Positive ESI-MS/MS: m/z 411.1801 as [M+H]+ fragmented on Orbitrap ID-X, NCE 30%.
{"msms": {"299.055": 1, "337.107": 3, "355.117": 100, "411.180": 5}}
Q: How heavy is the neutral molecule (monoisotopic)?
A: 410.1729
Q: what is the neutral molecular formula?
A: C24H26O6
Q: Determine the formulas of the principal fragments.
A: 355.117 C20H19O6+; 337.107 C20H17O5+
Q: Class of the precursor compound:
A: Organoheterocyclic compounds / Benzopyrans
Q: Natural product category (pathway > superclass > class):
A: Shikimates and Phenylpropanoids > Xanthones
Q: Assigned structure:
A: COc1c(O)cc2oc3cc(O)c4c(c3c(=O)c2c1CC=C(C)C)OC(C)(C)CC4
Q: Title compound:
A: 1-Isomangostin
Q: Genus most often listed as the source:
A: Garcinia
